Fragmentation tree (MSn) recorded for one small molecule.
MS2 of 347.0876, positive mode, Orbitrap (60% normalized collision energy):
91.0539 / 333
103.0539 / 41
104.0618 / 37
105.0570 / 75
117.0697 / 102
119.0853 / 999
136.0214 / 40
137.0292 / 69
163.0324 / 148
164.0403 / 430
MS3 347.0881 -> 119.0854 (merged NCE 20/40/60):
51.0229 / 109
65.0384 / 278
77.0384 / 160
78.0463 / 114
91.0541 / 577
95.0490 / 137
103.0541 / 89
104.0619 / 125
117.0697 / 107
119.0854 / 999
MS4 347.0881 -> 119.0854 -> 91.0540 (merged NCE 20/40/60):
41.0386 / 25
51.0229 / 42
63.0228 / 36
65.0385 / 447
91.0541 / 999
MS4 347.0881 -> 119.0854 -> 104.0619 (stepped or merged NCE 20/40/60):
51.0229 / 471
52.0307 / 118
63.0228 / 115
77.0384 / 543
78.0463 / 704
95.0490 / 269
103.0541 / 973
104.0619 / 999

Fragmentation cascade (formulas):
C17H19N2O2S2+ -(C8H8N2O2S2)-> C9H11+ -(C2H4)-> C7H7+
C17H19N2O2S2+ -(C8H8N2O2S2)-> C9H11+ -(CH3)-> C8H8+
1. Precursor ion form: [M+H]+
2. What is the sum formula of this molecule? C17H18N2O2S2
3. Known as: 2,4,6-trimethyl-N-(4-methyl-1,3-benzothiazol-2-yl)benzenesulfonamide
4. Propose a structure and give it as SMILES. Cc1cc(C)c(S(=O)(=O)Nc2nc3c(C)cccc3s2)c(C)c1
